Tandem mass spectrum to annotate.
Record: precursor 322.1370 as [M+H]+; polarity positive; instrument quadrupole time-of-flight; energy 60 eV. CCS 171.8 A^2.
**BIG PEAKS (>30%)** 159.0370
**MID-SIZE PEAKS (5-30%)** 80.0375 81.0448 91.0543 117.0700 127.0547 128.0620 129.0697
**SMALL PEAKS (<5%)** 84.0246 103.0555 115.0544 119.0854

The [M+H]+ assignment implies a neutral mass of 322.1370 - 1.0073 = 321.1297 Da.
Elemental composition C16H17F2N3O2 (+2.6 ppm, RDBE 9), picked from 42 formulas within 10 ppm.
Product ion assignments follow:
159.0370 C6H5F2N2O+, loss of C10H13NO
129.0697 C10H9+, loss of C6H9F2N3O2
128.0620 C5H7FN3+, loss of C11H11FO2
127.0547 C10H7+, loss of C6H11F2N3O2
117.0700 C9H9+, loss of C7H9F2N3O2
115.0544 C9H7+, loss of C7H11F2N3O2
91.0543 C7H7+, loss of C9H11F2N3O2; benzyl/tropylium
81.0448 C4H5N2+, loss of C12H13F2NO2
80.0375 C4H4N2+, loss of C12H14F2NO2
Parts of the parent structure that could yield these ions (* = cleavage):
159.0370 *C(=O)c1cc(C(F)F)n(C)n1
91.0543 *Cc1ccccc1*
81.0448 *c1cc(*)n(C)n1
80.0375 *c1cc(*)n(C)n1
This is {2-[5-(difluoromethyl)-1-methyl-1H-pyrazole-3-carbonyl]-1,2,3,4-tetrahydroisoquinolin-1-yl}methanol (C16H17F2N3O2): Cn1nc(C(=O)N2CCc3ccccc3C2CO)cc1C(F)F
